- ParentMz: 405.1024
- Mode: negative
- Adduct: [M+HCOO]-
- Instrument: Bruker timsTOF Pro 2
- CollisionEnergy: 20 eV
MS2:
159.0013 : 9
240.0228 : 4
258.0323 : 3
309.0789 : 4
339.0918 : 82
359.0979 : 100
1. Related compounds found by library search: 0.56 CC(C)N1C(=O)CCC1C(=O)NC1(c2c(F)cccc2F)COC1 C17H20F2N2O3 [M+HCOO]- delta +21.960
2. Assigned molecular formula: C16H19ClF2N2O3
3. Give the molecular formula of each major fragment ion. 359.0979 C16H18ClF2N2O3-, 339.0918 C16H17ClFN2O3-, 309.0789 C15H15ClFN2O2-
4. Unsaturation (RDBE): 7
5. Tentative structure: O=C(NC1CCOC1c1ccc(Cl)c(F)c1)N1CCC(F)(CO)C1
